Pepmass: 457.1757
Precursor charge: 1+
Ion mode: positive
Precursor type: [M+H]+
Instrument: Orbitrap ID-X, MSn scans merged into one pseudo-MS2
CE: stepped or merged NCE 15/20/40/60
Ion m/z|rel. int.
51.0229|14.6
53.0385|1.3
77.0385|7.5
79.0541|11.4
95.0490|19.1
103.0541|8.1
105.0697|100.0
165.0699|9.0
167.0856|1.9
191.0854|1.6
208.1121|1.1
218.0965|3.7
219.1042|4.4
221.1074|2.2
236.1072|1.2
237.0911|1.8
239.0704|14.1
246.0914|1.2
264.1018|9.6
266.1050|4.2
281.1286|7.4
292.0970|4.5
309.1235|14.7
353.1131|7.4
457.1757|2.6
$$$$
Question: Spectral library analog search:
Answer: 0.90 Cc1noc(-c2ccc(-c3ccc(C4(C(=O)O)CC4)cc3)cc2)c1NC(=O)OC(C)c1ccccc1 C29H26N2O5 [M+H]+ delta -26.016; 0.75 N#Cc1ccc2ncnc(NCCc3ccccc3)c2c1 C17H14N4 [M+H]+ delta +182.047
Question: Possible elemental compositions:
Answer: C27H24N2O5 (-0.2 ppm), C15H24F4N8O2S (+1.1 ppm), C18H33ClN2O7S (-2.8 ppm), C13H30ClN10O2PS (-3.5 ppm); 127 CHNOPSFCl formulas within 5 ppm
Question: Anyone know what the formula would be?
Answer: C27H24N2O5
Question: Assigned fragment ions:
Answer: 309.1235 C18H17N2O3+, 105.0697 C8H9+, 79.0541 C6H7+
Question: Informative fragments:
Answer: 77.0385 = phenyl
Question: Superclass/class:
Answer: Benzene and substituted derivatives / Biphenyls and derivatives
Question: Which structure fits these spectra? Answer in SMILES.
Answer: Cc1noc(-c2ccc(-c3ccc(CC(=O)O)cc3)cc2)c1NC(=O)OC(C)c1ccccc1
